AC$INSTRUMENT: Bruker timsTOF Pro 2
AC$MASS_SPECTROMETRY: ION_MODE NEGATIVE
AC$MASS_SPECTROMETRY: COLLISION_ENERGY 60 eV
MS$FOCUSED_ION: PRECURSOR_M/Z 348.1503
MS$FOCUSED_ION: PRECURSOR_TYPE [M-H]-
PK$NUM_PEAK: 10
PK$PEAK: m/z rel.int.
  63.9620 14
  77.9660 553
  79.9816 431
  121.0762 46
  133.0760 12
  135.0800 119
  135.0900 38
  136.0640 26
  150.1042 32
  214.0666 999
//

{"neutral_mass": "349.1572", "precursor_ion": "C16H22N5O2S-", "fragments": "121.0762 C7H9N2-; 79.9816 H2NO2S-; 77.9660 NO2S-", "formula": "C16H23N5O2S", "rdbe": "8", "groups": "sulfonamide, pyrazole", "smiles": "Cn1nc2c(c1S(=O)(=O)NCc1cnn3c1CCCC3)CCCC2"}
